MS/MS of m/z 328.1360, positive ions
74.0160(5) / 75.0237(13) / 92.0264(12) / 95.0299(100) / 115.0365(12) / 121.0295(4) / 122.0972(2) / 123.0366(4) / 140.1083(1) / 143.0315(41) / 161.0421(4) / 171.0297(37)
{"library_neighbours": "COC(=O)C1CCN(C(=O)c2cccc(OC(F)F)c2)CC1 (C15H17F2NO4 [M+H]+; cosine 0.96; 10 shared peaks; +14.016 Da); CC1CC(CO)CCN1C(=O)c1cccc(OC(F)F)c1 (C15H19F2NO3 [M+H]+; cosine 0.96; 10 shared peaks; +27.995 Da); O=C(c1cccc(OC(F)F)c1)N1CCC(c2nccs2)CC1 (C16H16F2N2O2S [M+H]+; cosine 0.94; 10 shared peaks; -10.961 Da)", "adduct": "[M+H]+", "formula": "C16H19F2NO4", "smiles": "O=C(O)CCC1CCCCN1C(=O)c1cccc(OC(F)F)c1", "instrument": "Bruker timsTOF Pro 2", "collision_energy": "60 eV", "ccs": "170.6"}
